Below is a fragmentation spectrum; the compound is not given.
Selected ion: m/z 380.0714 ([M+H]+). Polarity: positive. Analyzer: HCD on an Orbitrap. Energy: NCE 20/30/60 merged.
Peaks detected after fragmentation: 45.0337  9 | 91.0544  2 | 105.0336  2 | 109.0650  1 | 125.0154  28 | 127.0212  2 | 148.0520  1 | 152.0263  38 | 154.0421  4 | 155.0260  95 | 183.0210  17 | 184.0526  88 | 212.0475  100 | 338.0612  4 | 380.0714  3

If [M+H]+ is correct, the neutral compound is 380.0714 - 1.0073 = 379.0641 Da.
75 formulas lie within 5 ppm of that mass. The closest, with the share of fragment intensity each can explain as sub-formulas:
C10H14ClN7O7 -0.5 ppm, 100%
C17H18NO5PS -0.5 ppm, 100%
C18H18ClNO4S -1.0 ppm, 100%
No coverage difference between C18H18ClNO4S and C10H14ClN7O7 was observed; formula = C18H18ClNO4S (-1.0 ppm, RDBE 10).
The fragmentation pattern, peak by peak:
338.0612 C16H17ClNO3S+, loss of ketene (C2H2O)
212.0475 C10H11ClNO2+, loss of C8H8O2S
184.0526 C9H11ClNO+, loss of C9H8O3S
183.0210 C9H8ClO2+, loss of C9H11NO2S
155.0260 C8H8ClO+, loss of C10H11NO3S
154.0421 C8H9ClN+, loss of C10H10O4S
152.0263 C8H7ClN+, loss of C10H12O4S
125.0154 C7H6Cl+, loss of C11H13NO4S; chlorobenzyl
45.0337 C2H5O+, loss of C16H14ClNO3S
Fragment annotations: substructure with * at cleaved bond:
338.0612 *Oc1cc2c(s1)CCN(C(C(=O)OC)c1ccccc1Cl)C2
183.0210 *C(C(=O)OC)c1ccccc1Cl
155.0260 *C(=O)C(*)c1ccccc1Cl
125.0154 *C(*)c1ccccc1Cl
What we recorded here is vicagrel, with formula C18H18ClNO4S and SMILES COC(=O)C(c1ccccc1Cl)N1CCc2sc(OC(C)=O)cc2C1.
